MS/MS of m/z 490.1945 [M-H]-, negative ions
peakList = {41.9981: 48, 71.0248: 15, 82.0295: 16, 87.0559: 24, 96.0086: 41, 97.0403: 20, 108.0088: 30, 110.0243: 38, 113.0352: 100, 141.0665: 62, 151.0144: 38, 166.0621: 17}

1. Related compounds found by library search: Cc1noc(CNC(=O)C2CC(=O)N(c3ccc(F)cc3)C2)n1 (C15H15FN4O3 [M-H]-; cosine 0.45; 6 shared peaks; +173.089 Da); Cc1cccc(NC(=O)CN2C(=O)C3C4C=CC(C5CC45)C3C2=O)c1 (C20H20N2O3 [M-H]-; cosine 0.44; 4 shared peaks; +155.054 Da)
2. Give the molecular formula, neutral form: C22H29N5O8
3. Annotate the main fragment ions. 151.0144 C6H3N2O3-; 141.0665 C6H9N2O2-; 113.0352 C4H5N2O2-; 110.0243 C5H4NO2-; 108.0088 C5H2NO2-; 96.0086 C4H2NO2-; 87.0559 C3H7N2O-; 41.9981 CNO-
4. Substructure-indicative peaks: 41.9981 = cyanate
5. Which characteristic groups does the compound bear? ester; amide; carbamate; benzene ring
6. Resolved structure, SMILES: CCOC(=O)C=CC(=O)N(CC(N)=O)NC(=O)C(C)NC(=O)C(C)NC(=O)OCc1ccccc1
7. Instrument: Orbitrap ID-X
8. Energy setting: 60% (normalized)
